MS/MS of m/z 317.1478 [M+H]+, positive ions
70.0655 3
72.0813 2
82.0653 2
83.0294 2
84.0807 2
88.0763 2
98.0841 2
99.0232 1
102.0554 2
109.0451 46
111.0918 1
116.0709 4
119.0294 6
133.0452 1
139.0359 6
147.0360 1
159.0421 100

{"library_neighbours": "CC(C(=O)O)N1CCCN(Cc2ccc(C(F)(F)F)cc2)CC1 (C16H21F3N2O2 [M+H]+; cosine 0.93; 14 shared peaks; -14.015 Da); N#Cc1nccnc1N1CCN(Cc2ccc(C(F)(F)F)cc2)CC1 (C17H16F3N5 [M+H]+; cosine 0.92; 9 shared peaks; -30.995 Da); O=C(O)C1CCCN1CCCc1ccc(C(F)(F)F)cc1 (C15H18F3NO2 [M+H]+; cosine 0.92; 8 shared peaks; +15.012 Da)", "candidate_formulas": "C16H23F2O2P (+0.5 ppm), C15H19F3N2O2 (+2.1 ppm), C11H26FN2O3PS (+6.2 ppm), C9H22ClFN6O3 (-6.6 ppm), C10H17F5N6 (-9.4 ppm); 43 CHNOPSFCl formulas within 10 ppm", "formula": "C15H19F3N2O2", "name": "2-(4-{[4-(trifluoromethyl)phenyl]methyl}-1,4-diazepan-1-yl)acetic acid", "smiles": "O=C(O)CN1CCCN(Cc2ccc(C(F)(F)F)cc2)CC1", "instrument": "Bruker timsTOF Pro 2", "collision_energy": "60 eV", "ccs": "168.8"}
